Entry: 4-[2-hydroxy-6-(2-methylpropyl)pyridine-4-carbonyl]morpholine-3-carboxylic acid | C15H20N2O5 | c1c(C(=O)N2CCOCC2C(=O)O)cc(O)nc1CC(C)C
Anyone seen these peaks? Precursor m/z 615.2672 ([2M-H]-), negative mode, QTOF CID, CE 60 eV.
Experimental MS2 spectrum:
strong (>30%): 150.092 194.082
medium (5-30%): 263.140
weak (<5%): 233.130
Ion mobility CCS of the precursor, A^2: 234.4
